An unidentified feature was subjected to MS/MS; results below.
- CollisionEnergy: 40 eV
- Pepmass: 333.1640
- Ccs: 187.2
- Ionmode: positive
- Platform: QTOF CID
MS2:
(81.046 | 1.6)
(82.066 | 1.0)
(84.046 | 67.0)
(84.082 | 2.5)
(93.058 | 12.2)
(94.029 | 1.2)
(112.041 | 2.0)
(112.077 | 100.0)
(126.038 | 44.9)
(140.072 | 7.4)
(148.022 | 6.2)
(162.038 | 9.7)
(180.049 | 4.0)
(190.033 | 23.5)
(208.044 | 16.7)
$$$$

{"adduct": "[M+H]+", "formula": "C18H24N2O2S", "groups": "amide, lactam, thioether, benzene ring", "smiles": "C1CCCC1Sc1ccccc1NC(=O)C1CC(=O)N(CC)C1"}
